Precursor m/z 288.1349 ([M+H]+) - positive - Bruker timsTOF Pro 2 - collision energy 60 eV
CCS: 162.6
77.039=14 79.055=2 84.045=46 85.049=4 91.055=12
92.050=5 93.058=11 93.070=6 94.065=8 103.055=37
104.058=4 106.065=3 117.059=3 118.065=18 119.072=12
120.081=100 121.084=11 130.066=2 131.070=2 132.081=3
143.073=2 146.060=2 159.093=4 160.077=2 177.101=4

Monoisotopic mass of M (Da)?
287.1270
Formula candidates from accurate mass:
C8H17N9OS (-0.2 ppm), C15H17N3O3 (+2.2 ppm), C12H21ClF3NO (+4.3 ppm), C9H18N7O2P (+5.8 ppm), C15H20ClF2N (+8.3 ppm); 28 CHNOPSFCl formulas within 10 ppm
Neutral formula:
C15H17N3O3
Assigned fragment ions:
120.081 C8H10N+; 118.065 C8H8N+; 103.055 C8H7+; 93.058 C6H7N+; 92.050 C6H6N+; 91.055 C7H7+; 84.045 C4H6NO+; 77.039 C6H5+
Notes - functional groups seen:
amide, lactam, benzene ring
Inferred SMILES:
C(=O)(Nc1ccc2c(c1)C(=O)N(C)CC2)C1CCC(=O)N1
